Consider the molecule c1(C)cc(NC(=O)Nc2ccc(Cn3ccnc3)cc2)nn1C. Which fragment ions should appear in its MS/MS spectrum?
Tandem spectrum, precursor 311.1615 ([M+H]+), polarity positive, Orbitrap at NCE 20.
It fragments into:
106.0648 : 100.0 "C7H8N+" | 138.0660 : 34.0 "C6H8N3O+" | 243.1244 : 57.1 "C13H15N4O+"
